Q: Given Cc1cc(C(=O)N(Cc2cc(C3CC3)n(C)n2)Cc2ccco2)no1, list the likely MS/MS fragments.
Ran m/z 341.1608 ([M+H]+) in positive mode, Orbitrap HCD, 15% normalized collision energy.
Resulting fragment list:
215.1180:1.00|81.0334:0.36|135.0916:0.28|341.1605:0.19|187.1230:0.10
203.1180:0.06|273.1348:0.02
